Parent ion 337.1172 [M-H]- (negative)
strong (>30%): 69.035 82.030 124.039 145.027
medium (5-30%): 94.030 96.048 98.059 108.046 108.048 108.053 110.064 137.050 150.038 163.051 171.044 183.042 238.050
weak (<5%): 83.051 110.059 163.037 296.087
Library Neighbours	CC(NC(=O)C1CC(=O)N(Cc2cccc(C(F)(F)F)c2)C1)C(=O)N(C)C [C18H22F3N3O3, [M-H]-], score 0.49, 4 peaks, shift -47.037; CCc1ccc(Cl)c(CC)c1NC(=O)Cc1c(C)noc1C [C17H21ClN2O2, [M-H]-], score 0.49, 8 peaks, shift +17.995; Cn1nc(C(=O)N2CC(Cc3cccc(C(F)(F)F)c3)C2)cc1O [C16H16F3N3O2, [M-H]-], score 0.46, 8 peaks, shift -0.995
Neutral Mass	338.1242
Candidate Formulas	C17H17F3N2O2 (+0.8 ppm), C20H19FN2S (-2.4 ppm), C12H23F4O4P (-7.5 ppm), C16H19FN2O5 (-9.8 ppm); 71 CHNOPSFCl formulas within 10 ppm
Formula	C17H17F3N2O2
Fragments	183.042 C10H6F3-, 171.044 C9H6F3-, 145.027 C7H4F3-, 124.039 C6H6NO2-, 108.046 C6H6NO-, 94.030 C5H4NO-, 82.030 C4H4NO-, 69.035 C4H5O-
Rdbe	9
Smiles	c1(C)noc(C)c1CC(=O)NC1CC1c1ccc(C(F)(F)F)cc1
Instrument	Bruker timsTOF Pro 2
Collision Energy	60 eV
Ccs	180.0
